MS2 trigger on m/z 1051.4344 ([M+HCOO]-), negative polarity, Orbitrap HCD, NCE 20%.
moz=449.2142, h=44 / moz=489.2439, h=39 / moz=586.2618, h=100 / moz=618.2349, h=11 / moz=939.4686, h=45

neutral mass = 1006.4365
formula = C43H66N12O12S2
rdbe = 17
